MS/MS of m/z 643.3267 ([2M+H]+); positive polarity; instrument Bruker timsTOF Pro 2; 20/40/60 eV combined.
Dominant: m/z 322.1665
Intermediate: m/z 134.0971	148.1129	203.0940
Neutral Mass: 321.1590
Formula: C18H19N5O
Smiles: CC1CN(C)c2ccccc2CN1C(=O)c1nccn2ccnc12
